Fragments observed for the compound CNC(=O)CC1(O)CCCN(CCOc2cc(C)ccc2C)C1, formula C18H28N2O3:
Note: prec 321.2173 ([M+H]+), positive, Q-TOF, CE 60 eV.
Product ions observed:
77.039	20
79.054	22
80.049	100
81.070	10
82.065	35
91.054	11
94.065	57
95.073	96
96.081	75
100.076	6
103.055	8
105.070	23
108.081	79
110.097	16
122.061	8
122.097	50
124.112	13
126.092	16
134.073	7
149.097	7
Ion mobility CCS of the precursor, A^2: 179.6
